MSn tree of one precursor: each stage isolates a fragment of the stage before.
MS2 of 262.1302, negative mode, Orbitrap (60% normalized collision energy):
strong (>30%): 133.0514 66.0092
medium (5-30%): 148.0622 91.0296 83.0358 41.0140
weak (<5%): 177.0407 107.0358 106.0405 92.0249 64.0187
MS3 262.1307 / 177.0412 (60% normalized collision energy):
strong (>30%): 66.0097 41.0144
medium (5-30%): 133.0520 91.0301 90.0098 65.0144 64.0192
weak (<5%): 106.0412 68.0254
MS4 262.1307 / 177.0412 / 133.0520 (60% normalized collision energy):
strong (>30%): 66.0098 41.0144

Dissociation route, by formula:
C12H16N5O2-, minus C5H11N gives C7H5N4O2-, minus CO2 gives C6H5N4-
State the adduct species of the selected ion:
[M-H]-
Molecular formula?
C12H17N5O2
Output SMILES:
CCCCC(Nc1cc(C)nc2ncnn12)C(=O)O
